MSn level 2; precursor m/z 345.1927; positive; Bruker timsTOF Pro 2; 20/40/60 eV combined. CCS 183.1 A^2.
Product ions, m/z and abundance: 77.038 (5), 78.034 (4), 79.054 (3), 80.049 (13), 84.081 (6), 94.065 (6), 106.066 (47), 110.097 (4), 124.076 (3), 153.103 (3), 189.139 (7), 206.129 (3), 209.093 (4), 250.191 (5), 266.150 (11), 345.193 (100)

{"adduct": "[M+H]+", "neutral_mass": "344.1848", "diagnostic_ions": "84.081 = tetrahydropyridinium (piperidine type)", "formula": "C18H24N4O3", "groups": "amide, methoxy, tertiary amine, pyridine, piperidine", "smiles": "COCc1nocc1C(=O)NC1CCN(C(C)c2ccncc2)CC1"}
